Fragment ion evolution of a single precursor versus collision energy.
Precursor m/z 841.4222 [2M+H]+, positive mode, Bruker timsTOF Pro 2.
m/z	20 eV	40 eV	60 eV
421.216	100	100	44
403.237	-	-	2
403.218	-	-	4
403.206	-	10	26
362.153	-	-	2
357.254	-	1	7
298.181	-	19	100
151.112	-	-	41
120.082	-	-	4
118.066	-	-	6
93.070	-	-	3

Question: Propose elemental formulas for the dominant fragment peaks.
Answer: 298.181 C19H24NO2+, 151.112 C10H15O+
Question: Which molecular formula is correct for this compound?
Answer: C22H32N2O4S
Question: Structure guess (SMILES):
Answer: CC(C)NS(=O)(=O)Cc1ccccc1CNC(=O)C12CC3CC(CC(O)(C3)C1)C2
